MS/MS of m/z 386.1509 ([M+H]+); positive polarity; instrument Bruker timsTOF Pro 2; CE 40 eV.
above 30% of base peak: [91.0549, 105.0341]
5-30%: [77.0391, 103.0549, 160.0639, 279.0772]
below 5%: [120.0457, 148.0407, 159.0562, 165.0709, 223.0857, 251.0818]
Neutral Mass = 385.1426
Precursor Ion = C23H20N3O3+
Fragments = 279.0772 C16H11N2O3+, 105.0341 C7H5O+, 91.0549 C7H7+
Diagnostic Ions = 105.0341 = benzoyl, 91.0549 = benzyl/tropylium, 77.0391 = phenyl
Formula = C23H19N3O3
Rdbe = 16
Groups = amide, benzene ring
Smiles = O=C(NCc1ccccc1)c1cccc(OCc2nnc(-c3ccccc3)o2)c1
